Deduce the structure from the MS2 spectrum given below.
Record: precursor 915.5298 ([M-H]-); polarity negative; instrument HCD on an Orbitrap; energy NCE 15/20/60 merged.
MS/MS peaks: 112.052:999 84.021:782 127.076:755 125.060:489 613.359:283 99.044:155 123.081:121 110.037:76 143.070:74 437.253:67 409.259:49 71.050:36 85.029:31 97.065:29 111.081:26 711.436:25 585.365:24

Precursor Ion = C47H79O17-
Formula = C47H80O17
Rdbe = 8
Class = Organooxygen compounds
Np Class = Polyketides; Polyethers; Polyether ionophores
Smiles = COC1CC(OC2CC(C3OC(C)(O)C(C)CC3C)OC2C2(C)CCC(C3(C)CCC4(CC(O)C(C)C(C(C)C5OC(O)(CC(=O)O)C(C)C(OC)C5OC)O4)O3)O2)OC(C)C1OC
